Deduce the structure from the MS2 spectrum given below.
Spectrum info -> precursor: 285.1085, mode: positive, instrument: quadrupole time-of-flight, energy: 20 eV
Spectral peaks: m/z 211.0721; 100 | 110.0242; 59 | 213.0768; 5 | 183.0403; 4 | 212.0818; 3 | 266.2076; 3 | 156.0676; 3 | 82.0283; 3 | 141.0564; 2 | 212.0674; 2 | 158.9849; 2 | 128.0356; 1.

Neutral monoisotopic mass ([M+H]+): 285.1085 - 1.0073 = 284.1012 Da
10 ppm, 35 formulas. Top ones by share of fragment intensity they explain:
C12H16N2O6 +1.4 ppm, 90%
C13H17FN2O2S +6.1 ppm, 89%
C10H13FN6O3 -7.4 ppm, 90%
Candidate C12H16N2O6 preferred (+1.4 ppm, RDBE 6); candidates such as C10H13FN6O3 achieve the same coverage only with more heteroatom kinds.
The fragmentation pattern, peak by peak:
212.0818 C9H12N2O4+, loss of C3H5O2
211.0721 C9H11N2O4+, loss of C3H6O2 (methyl acetate or propionic acid)
183.0403 C7H7N2O4+, loss of C5H10O2
110.0242 C5H4NO2+, loss of C7H13NO4
Possible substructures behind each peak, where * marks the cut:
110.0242 *C(=O)c1cc(C)no1
Formula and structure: C12H16N2O6; CCOC(=O)C(NC(=O)c1cc(C)no1)C(=O)OCC
